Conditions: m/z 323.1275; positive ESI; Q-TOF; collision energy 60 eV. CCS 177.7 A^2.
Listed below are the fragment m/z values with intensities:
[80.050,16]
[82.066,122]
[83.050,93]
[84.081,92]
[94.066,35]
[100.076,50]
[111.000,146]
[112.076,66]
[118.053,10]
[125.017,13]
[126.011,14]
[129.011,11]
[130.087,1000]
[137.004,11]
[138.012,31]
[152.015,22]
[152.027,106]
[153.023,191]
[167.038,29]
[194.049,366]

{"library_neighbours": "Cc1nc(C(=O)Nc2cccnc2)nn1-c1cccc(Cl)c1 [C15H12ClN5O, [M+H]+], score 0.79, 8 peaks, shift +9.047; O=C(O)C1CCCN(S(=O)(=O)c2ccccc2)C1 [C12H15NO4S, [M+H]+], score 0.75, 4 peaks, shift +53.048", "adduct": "[M+H]+", "formula": "C15H19ClN4O2", "fragments": "194.049 C9H9ClN3+, 130.087 C6H12NO2+, 112.076 C6H10NO+, 111.000 C6H4Cl+, 100.076 C5H10NO+, 84.081 C5H10N+, 83.050 C5H7O+, 82.066 C5H8N+", "smiles": "C(c1nnc(-c2ccc(Cl)cc2)n1C)N1CC(O)CC1CO"}
